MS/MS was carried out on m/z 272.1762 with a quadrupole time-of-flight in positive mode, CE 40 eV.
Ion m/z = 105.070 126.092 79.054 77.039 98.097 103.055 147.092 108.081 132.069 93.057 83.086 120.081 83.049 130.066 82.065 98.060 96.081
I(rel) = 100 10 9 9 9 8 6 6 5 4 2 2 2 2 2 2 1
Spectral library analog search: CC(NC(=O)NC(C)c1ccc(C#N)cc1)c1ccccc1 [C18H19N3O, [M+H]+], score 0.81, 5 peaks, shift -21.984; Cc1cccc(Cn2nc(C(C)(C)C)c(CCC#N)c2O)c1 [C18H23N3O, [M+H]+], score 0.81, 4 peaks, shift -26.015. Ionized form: [M+H]+. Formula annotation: C16H21N3O. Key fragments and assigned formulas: 105.070 C8H9+; 79.054 C6H7+; 77.039 C6H5+. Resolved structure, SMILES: Cc1ccccc1Cc1noc(C2CCNC(C)C2)n1. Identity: (2S,4S)-2-methyl-4-{3-[(2-methylphenyl)methyl]-1,2,4-oxadiazol-5-yl}piperidine.
